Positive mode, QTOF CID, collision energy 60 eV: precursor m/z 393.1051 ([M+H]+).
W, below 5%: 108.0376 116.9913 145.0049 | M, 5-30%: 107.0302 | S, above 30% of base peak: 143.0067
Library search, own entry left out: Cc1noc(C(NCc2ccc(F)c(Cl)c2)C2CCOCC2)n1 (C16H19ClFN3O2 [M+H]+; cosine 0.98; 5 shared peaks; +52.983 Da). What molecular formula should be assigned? C16H22ClFN2O4S. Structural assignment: CCN(CC(=O)O)C1CCN(S(=O)(=O)Cc2ccc(F)c(Cl)c2)CC1.
